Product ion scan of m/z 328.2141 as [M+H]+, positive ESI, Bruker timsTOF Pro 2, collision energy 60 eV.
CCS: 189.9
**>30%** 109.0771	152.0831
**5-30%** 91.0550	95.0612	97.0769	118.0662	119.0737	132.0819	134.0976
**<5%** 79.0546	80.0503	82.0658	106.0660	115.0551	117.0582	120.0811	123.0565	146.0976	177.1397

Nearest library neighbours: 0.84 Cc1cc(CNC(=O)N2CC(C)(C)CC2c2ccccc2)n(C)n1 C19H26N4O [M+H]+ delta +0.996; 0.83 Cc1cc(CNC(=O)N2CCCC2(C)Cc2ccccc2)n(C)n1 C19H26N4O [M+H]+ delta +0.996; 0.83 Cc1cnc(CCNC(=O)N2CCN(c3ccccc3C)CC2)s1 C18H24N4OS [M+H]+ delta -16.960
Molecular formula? C18H25N5O
Write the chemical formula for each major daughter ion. 152.0831 C7H10N3O+, 134.0976 C9H12N+, 109.0771 C6H9N2+
Which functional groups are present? aniline nitrogen; urea; benzene ring; piperazine; pyrazole
Deduced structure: c1cccc(N2CCN(C(=O)NCc3cc(C)nn3C)CC2)c1C
